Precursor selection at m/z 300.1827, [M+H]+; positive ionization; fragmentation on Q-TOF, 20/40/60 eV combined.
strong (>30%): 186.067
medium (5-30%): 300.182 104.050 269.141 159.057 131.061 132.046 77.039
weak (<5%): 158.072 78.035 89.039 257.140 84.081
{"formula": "C16H21N5O", "smiles": "c1(-n2cncn2)ccc(C(=O)N2CCC(NC)CC2)cc1C"}
